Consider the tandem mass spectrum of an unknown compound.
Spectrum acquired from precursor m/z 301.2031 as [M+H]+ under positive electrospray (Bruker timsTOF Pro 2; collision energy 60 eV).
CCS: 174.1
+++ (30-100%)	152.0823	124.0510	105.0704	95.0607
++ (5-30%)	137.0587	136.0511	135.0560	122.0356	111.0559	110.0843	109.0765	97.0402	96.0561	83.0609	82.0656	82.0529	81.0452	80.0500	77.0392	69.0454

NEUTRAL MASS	300.1950
PRECURSOR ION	C17H25N4O+
FRAGMENTS	152.0823 C7H10N3O+, 137.0587 C6H7N3O+, 124.0510 C5H6N3O+, 109.0765 C6H9N2+, 96.0561 C4H6N3+, 95.0607 C5H7N2+, 81.0452 C4H5N2+, 69.0454 C3H5N2+
FORMULA	C17H24N4O
RDBE	8
GROUPS	urea; benzene ring; pyrazole
SMILES	CCc1nn(C)cc1NC(=O)NC(C)(C)c1ccccc1C
